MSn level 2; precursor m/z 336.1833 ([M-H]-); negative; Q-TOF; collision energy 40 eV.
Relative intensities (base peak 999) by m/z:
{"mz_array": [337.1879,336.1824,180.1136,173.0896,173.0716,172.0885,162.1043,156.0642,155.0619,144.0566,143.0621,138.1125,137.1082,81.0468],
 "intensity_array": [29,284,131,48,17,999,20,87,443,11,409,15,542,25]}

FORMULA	C19H23N5O
FRAGMENTS	180.1136 C9H14N3O-, 172.0885 C10H10N3-, 155.0619 C10H7N2-, 143.0621 C9H7N2-, 137.1082 C8H13N2-
GROUPS	amide; benzene ring; imidazole; pyrazole
SMILES	Cc1c(C(=O)NCc2ccccc2-c2ncc[nH]2)cnn1CC(C)C
